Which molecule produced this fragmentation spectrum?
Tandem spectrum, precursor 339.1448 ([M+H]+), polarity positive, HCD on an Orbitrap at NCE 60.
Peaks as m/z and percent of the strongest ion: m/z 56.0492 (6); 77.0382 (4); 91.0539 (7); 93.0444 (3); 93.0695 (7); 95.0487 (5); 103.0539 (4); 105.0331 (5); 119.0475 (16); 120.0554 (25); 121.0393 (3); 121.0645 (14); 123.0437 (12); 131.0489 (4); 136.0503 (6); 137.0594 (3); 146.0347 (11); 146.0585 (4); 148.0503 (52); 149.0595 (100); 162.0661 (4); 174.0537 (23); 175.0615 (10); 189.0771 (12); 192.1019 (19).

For [M+H]+ the neutral molecule weighs 339.1448 - 1.0073 = 338.1375.
Accurate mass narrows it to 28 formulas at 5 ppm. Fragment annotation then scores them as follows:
C18H18N4O3 -1.1 ppm, 100%
C12H19N8O2P +2.0 ppm, 100%
C11H15FN10O2 +3.5 ppm, 100%
Equal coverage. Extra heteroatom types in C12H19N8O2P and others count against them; C18H18N4O3 stands (-1.1 ppm, RDBE 12).
Explained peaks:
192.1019 C11H14NO2+, loss of C7H5N3O
189.0771 C9H9N4O+, loss of C9H10O2
174.0537 C8H6N4O+, loss of C10H13O2
149.0595 C9H9O2+, loss of C9H10N4O
148.0503 C7H6N3O+, loss of C11H13NO2
123.0437 C7H7O2+, loss of C11H12N4O
121.0645 C8H9O+, loss of C10H10N4O2
120.0554 C6H6N3+, loss of C12H13NO3
119.0475 C6H5N3+, loss of C12H14NO3
Structural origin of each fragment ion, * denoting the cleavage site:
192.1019 *N(CC)Cc1ccc2c(c1)OCCO2
189.0771 *N(CC)C(=O)c1cnc2nc[nH]c2c1
149.0595 *Cc1ccc2c(c1)OCCO2
148.0503 *C(=O)c1cnc2nc[nH]c2c1
Taken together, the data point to CCN(Cc1ccc2c(c1)OCCO2)C(=O)c1cnc2nc[nH]c2c1 (C18H18N4O3).
